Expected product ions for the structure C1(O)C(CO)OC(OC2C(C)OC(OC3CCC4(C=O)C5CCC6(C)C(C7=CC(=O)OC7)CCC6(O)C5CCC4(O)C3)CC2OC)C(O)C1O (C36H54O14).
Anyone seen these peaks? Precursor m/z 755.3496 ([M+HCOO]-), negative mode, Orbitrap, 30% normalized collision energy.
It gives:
mz,intensity,formula
59.0138,26,C2H3O2-
71.0138,176,C3H3O2-
73.0294,63,C3H5O2-
85.0295,79,C4H5O2-
101.0244,185,C4H5O3-
113.0245,109,C5H5O3-
143.0349,34,C6H7O4-
159.0300,59,C6H7O5-
161.0456,999,C6H9O5-
247.0813,204,C10H15O7-
273.0967,26,C12H17O7-
385.2000,275,
